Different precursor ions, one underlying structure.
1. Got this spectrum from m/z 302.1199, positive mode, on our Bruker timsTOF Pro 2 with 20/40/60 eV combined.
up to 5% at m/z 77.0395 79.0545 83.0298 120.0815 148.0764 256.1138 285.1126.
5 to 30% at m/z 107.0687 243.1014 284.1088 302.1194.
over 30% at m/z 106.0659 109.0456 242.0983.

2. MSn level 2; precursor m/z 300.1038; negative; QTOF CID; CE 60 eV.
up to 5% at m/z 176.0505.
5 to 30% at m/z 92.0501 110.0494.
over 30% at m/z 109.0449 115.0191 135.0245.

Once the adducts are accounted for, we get 301.1126 from 302.1199 as [M+H]+; 301.1111 from 300.1038 as [M-H]-.
formula: C17H16FNO3
fragments: from the [M+H]+ precursor, 284.1088 C17H15FNO2+, 256.1138 C16H15FNO+, 242.0983 C15H13FNO+, 109.0456 C7H6F+
smiles: O=C(O)CCc1ccc(NC(=O)Cc2cccc(F)c2)cc1
